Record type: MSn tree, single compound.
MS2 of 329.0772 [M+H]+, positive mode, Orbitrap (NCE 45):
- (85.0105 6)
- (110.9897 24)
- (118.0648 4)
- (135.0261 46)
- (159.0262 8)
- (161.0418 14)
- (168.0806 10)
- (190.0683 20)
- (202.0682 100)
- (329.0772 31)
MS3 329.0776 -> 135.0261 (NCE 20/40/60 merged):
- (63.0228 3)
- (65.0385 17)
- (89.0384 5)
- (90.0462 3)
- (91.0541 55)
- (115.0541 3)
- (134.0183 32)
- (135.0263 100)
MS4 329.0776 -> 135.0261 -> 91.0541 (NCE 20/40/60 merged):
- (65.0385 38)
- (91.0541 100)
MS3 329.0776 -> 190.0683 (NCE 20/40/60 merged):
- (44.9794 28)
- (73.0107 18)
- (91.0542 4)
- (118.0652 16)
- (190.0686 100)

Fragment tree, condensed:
C17H17N2OS2+ -(C6H5NOS)-> C11H12NS+
{"formula": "C17H16N2OS2", "smiles": "c1ccc(C)c(-c2nc(C)c(CNC(=O)c3ccsc3)s2)c1"}
